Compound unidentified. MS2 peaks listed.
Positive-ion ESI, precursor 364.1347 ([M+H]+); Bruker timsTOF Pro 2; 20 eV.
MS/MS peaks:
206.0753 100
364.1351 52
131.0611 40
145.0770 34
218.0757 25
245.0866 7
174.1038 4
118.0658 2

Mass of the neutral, [M+H]+ basis: 364.1347 - 1.0073 = 363.1274 Da
Of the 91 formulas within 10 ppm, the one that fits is C18H17N7S (+2.2 ppm, RDBE 14).
Taking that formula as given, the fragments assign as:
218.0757 C11H12N3S+, loss of C7H6N4
206.0753 C10H12N3S+, loss of C8H6N4
174.1038 C10H12N3+, loss of C8H6N4S
Parts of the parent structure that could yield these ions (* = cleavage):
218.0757 *CSc1nnc(-c2ccccc2C)n1C
206.0753 *Sc1nnc(-c2ccccc2C)n1C
174.1038 *c1nnc(-c2ccccc2C)n1C
The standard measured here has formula C18H17N7S and structure Cc1ccccc1-c1nnc(SCc2nnnn2-c2ccccc2)n1C.
